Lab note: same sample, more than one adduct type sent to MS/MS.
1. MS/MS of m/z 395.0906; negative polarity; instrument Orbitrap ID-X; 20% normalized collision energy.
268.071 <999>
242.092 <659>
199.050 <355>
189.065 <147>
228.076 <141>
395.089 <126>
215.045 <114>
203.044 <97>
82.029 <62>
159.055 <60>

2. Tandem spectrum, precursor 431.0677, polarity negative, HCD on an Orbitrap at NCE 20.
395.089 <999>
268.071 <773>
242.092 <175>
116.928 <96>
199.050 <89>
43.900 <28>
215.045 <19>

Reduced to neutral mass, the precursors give 396.0979 from 395.0906 as [M-H]-; 396.0983 from 431.0677 as [M+Cl]-.
1. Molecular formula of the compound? C20H17ClN4O3
2. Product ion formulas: from the [M-H]- precursor, 268.071 C14H10N3O3-; 242.092 C13H12N3O2-; 228.076 C12H10N3O2-; 199.050 C11H7N2O2-; 189.065 C10H9N2O2-
3. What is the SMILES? O=C(Cn1c(=O)cnc2cc(C(=O)NC3CC3)ccc21)Nc1ccc(Cl)cc1
